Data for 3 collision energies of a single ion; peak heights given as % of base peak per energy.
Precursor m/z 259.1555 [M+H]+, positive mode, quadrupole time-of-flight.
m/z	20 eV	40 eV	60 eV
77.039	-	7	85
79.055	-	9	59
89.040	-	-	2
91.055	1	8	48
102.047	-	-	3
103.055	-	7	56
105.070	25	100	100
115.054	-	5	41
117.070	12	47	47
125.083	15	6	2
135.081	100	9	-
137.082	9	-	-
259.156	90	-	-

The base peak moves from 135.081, C9H11O+, at the lowest energy to 105.070, C8H9+, at the highest.
1. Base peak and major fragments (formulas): 135.081 C9H11O+; 125.083 C5H9N4+; 117.070 C9H9+; 115.054 C9H7+; 105.070 C8H9+; 103.055 C8H7+; 91.055 C7H7+; 79.055 C6H7+
2. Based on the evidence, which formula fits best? C14H18N4O
3. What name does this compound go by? 2-(4-{[(5,6-dimethyl-1,2,4-triazin-3-yl)amino]methyl}phenyl)ethan-1-ol
4. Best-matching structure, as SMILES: Cc1nnc(NCc2ccc(CCO)cc2)nc1C
